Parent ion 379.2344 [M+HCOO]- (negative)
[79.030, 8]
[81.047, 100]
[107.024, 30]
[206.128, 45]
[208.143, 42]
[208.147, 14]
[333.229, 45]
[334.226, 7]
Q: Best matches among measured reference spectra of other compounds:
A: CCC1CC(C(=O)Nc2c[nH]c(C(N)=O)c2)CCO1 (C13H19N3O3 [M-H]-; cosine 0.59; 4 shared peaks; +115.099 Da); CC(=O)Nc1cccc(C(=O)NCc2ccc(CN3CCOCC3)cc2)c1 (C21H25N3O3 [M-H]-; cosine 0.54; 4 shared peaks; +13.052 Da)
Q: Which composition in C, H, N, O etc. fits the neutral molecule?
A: C18H30N4O2
Q: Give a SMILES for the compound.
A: CC(NC(=O)c1cnn(CC(=O)NC2CCCCC2)c1)C(C)(C)C
Q: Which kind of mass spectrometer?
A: Bruker timsTOF Pro 2
Q: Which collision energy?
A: 40 eV
Q: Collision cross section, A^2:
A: 194.8
